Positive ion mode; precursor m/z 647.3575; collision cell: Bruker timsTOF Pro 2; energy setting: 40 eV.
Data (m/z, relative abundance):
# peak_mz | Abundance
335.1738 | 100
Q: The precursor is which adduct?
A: [2M+Na]+
Q: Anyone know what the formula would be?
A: C19H24N2O2
Q: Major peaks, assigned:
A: 335.1738 C19H24N2NaO2+
